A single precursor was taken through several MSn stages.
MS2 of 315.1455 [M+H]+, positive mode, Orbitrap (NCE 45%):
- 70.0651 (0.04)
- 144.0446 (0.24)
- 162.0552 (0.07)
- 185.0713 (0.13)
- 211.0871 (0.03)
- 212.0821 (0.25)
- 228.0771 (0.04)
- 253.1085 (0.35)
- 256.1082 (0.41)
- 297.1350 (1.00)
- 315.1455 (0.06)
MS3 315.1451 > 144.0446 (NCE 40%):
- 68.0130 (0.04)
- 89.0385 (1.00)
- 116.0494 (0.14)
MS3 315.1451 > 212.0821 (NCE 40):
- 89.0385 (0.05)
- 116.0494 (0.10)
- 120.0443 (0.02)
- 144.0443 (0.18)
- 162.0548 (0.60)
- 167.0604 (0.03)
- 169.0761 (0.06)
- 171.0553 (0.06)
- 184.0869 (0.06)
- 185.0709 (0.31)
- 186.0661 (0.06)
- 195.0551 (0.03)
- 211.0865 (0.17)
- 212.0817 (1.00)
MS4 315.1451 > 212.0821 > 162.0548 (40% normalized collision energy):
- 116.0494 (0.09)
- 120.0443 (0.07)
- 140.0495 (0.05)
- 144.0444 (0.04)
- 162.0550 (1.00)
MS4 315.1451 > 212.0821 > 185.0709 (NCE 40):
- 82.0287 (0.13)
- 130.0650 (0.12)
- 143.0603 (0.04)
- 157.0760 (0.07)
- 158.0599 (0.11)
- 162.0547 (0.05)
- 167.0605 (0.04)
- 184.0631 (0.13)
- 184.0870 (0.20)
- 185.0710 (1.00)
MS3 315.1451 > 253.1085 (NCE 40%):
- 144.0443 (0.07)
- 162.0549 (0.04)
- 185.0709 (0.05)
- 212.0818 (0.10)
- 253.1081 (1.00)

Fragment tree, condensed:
C16H19N4O3+ -(C4H9NO2)-> C12H10N3O+ -(CHN)-> C11H9N2O+
C16H19N4O3+ -(C2H6O2)-> C14H13N4O+
1. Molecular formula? C16H18N4O3
2. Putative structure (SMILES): Cc1cc(Nc2ccccc2C(=O)O)nc(N2CCOCC2)n1
